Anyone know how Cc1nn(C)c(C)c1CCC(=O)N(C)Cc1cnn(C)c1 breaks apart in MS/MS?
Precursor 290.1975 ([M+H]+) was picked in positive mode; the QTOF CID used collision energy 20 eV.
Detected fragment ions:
-----
290.198 65 = C15H24N5O+
208.145 4 = C11H18N3O+
165.103 34 = C9H13N2O+
123.092 22 = C7H11N2+
95.061 100 = C5H7N2+
-----
Ion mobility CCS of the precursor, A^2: 161.9
